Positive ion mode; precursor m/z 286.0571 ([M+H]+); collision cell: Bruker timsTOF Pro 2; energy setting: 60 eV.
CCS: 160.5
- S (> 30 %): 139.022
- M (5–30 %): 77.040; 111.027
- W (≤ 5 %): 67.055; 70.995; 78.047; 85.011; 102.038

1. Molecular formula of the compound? C12H15NO3S2
2. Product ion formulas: 139.022 C7H7OS+; 111.027 C6H7S+
3. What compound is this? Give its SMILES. Cc1cc(C(=O)NC2(C(=O)O)CCSC2)sc1C
4. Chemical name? 3-(4,5-dimethylthiophene-2-amido)thiolane-3-carboxylic acid
